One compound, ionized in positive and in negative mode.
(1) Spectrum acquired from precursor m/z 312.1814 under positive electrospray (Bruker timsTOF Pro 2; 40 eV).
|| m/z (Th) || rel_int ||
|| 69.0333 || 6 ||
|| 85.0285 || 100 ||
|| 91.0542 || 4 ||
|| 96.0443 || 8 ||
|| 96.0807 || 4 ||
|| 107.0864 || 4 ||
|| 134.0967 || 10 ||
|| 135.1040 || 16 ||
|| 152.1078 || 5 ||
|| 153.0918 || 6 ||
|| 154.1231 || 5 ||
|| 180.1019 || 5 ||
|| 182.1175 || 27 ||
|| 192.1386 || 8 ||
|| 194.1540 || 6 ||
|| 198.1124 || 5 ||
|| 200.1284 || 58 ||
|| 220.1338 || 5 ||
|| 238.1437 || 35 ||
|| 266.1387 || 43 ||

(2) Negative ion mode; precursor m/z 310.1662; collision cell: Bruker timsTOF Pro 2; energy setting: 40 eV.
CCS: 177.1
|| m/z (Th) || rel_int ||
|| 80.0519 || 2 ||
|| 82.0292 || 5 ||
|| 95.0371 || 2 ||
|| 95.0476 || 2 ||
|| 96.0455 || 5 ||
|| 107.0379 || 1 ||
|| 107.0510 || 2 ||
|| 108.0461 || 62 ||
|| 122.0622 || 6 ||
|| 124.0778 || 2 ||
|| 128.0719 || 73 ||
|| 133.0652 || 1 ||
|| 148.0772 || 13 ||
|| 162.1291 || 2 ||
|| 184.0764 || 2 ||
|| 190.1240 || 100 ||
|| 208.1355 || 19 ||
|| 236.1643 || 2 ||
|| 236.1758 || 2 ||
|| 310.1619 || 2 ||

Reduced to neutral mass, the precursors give 311.1741 from 312.1814 as [M+H]+; 311.1735 from 310.1662 as [M-H]-.
What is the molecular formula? C16H25NO5
Annotated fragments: from the [M+H]+ precursor, 266.1387 C14H20NO4+, 238.1437 C13H20NO3+, 200.1284 C10H18NO3+, 182.1175 C10H16NO2+, 85.0285 C4H5O2+
Inferred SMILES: CCOC1CC1C(=O)N1CCC(C2OCCC2C(=O)O)CC1
Compound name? (2S)-2-[1-(2-ethoxycyclopropanecarbonyl)piperidin-4-yl]oxolane-3-carboxylic acid
